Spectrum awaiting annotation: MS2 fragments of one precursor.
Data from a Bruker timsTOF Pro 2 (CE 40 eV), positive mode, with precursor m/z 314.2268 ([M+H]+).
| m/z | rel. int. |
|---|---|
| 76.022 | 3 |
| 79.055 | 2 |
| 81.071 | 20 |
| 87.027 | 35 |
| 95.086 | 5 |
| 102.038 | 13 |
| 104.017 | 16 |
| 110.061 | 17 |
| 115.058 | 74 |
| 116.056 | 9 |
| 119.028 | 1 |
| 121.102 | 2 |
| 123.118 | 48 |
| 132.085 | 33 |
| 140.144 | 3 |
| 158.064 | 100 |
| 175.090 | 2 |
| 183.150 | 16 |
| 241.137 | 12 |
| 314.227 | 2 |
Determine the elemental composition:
C16H31N3OS
Elucidated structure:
CC1SCCN(C(=O)NC2CC(C)(C)NC(C)(C)C2)C1C
